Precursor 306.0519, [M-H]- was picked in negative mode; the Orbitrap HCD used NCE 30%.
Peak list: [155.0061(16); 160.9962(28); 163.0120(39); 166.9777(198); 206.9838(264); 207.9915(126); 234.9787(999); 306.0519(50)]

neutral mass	307.0602
formula	C11H12F3N3O2S
fragments	163.0120 C5H2F3N2O-
groups	amide; thioether; pyrrolidine; pyrimidine; trifluoromethyl
smiles	O=C(CSc1nc(=O)cc(C(F)(F)F)[nH]1)N1CCCC1
